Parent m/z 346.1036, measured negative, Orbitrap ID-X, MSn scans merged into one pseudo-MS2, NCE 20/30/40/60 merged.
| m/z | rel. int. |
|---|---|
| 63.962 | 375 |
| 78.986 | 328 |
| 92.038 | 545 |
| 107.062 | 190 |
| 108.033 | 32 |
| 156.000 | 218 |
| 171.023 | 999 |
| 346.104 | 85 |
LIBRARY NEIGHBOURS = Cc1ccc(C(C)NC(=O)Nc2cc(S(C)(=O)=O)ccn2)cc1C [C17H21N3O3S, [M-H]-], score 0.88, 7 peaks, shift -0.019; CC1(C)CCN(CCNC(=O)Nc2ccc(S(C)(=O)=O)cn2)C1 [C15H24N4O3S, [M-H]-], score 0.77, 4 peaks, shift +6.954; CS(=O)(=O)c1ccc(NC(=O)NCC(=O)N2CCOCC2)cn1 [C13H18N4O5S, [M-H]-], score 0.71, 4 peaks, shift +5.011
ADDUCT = [M-H]-
CANDIDATE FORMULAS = C11H18ClN7O4 (0.0 ppm), C15H12F3N7 (+0.7 ppm), C11H17F4N3O5 (+1.3 ppm), C14H19F2N3O3S (-1.9 ppm); 35 CHNOPSFCl formulas within 5 ppm
FORMULA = C14H19F2N3O3S
FRAGMENTS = 171.023 C6H7N2O2S-, 156.000 C5H4N2O2S-, 92.038 C5H4N2-, 78.986 CH3O2S-, 63.962 O2S-
SMILES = CS(=O)(=O)c1ccnc(NC(=O)NCCC2CCC(F)(F)C2)c1
